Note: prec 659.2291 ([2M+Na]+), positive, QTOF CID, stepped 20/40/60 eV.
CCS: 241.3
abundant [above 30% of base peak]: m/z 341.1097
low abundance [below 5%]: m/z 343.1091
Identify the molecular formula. C17H19FN2OS
Precursor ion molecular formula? C34H38F2N4NaO2S2+
